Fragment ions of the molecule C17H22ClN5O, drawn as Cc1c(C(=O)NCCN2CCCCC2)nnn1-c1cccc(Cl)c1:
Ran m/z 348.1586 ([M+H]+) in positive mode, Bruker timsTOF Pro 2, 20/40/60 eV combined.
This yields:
111.001:8[C6H4Cl+] 112.113:13[C7H14N+] 128.051:6 164.027:38 192.022:53 235.064:11 263.070:30[C12H12ClN4O+] 348.159:100[C17H23ClN5O+]
CCS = 189.6
